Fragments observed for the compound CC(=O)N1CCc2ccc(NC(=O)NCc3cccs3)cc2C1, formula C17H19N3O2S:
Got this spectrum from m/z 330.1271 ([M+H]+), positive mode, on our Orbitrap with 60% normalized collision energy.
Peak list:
53.0384/2.6
97.0104/100.0 = C5H5S+
118.0649/2.2 = C8H8N+
132.0806/2.7 = C9H10N+
146.0598/23.6 = C9H8NO+
173.0710/5.8 = C10H9N2O+
175.0865/24.9 = C10H11N2O+
187.0866/3.3 = C11H11N2O+
217.0973/8.6 = C12H13N2O2+
